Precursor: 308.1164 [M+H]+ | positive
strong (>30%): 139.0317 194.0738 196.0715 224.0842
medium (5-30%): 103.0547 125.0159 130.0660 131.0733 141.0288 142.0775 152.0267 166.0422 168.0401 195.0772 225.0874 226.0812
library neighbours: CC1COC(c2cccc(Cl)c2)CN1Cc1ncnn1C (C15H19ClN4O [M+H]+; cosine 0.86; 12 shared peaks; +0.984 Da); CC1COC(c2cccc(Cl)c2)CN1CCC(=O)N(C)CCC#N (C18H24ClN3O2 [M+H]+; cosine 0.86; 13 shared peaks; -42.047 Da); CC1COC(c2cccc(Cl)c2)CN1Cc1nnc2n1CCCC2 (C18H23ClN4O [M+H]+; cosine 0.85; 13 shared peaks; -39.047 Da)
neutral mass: 307.1088
candidate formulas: C15H18ClN3O2 (+1.2 ppm), C8H14F5N5O2 (+7.7 ppm), C11H22N3O3PS (-9.2 ppm); 42 CHNOPSFCl formulas within 10 ppm
formula: C15H18ClN3O2
fragments: 224.0842 C12H15ClNO+, 194.0738 C11H13ClN+, 166.0422 C9H9ClN+, 139.0317 C8H8Cl+, 131.0733 C9H9N+
rdbe: 8
smiles: c1ccc(C2CN(Cc3nnc(C)o3)C(C)CO2)cc1Cl
name: 2-(3-chlorophenyl)-5-methyl-4-[(5-methyl-1,3,4-oxadiazol-2-yl)methyl]morpholine
instrument: Bruker timsTOF Pro 2
collision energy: 40 eV
ccs: 175.2
